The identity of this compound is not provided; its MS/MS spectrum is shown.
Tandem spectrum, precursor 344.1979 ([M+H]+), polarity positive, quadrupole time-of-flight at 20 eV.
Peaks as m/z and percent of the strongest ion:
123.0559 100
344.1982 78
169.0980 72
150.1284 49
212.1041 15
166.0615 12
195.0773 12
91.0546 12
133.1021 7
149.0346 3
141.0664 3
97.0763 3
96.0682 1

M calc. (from [M+H]+): 344.1979 - 1.0073 = 343.1906 Da
39 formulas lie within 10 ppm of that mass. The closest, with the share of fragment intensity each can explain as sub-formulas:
C16H26FN3O4 -0.3 ppm, 99%
C19H25N3O3 +3.0 ppm, 99%
C13H26N7O2P +6.0 ppm, 91%
C16H29N3O3S -6.8 ppm, 99%
C12H22FN9O2 +7.5 ppm, 91%
Coverage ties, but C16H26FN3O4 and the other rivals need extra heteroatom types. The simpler C19H25N3O3 is right (+3.0 ppm; RDBE 9).
Fragment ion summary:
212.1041 C9H14N3O3+, loss of C10H12
195.0773 C9H11N2O3+, loss of C10H15N
169.0980 C8H13N2O2+, loss of C11H13NO
166.0615 C7H8N3O2+, loss of C12H18O
150.1284 C10H16N+, loss of C9H10N2O3
123.0559 C6H7N2O+, loss of C13H19NO2
91.0546 C7H7+, loss of C12H19N3O3; benzyl/tropylium
Structural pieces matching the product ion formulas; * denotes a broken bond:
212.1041 *NC(=O)Nc1cc(C(=O)OCC)n(C)c1
195.0773 *C(=O)Nc1cc(C(=O)OCC)n(C)c1
169.0980 *Nc1cc(C(=O)OCC)n(C)c1
166.0615 *NC(=O)Nc1cc(C(*)=O)n(C)c1
Taken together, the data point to CCOC(=O)c1cc(NC(=O)NC(C)CCc2ccccc2)cn1C (C19H25N3O3).
